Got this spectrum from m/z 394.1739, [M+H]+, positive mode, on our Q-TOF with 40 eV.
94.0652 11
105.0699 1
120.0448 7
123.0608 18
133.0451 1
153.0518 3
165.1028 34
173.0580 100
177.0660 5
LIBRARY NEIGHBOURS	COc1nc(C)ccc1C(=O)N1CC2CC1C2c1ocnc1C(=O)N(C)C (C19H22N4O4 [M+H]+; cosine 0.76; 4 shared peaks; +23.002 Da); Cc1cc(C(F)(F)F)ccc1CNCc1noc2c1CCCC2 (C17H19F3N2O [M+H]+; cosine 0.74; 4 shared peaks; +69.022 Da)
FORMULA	C20H22F3N3O2
PRECURSOR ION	C20H23F3N3O2+
SMILES	CCNC(=O)c1cccc(NC(=O)CNC(c2ccc(C)cc2)C(F)(F)F)c1
NAME	N-ethyl-3-(2-{[2,2,2-trifluoro-1-(4-methylphenyl)ethyl]amino}acetamido)benzamide
